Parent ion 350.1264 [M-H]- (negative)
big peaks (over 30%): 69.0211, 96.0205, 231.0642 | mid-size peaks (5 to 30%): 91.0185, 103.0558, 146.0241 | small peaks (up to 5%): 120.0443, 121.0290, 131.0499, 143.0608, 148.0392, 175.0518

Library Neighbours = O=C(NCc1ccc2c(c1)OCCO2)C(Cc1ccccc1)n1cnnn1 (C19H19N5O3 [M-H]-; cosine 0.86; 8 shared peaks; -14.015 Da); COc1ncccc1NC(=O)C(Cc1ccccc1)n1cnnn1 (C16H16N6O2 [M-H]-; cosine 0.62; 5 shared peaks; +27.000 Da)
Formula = C18H17N5O3
Smiles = O=C(NCc1ccc2c(c1)OCO2)C(Cc1ccccc1)n1cnnn1
Name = N-[(1,3-dioxaindan-5-yl)methyl]-3-phenyl-2-(1H-1,2,3,4-tetrazol-1-yl)propanamide
Instrument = Bruker timsTOF Pro 2
Collision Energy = 40 eV
Ccs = 182.4
